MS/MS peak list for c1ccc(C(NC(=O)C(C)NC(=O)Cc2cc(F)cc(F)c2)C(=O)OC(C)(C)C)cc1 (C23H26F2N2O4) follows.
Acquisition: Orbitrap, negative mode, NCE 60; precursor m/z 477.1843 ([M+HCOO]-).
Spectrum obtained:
MID-SIZE PEAKS (5-30%):
41.9982; 44.9978; 97.0404; 104.0502; 107.0299; 132.0451; 153.0154; 186.0556; 187.0634
BIG PEAKS (above 30% of base peak):
116.0502; 127.0361; 203.0820
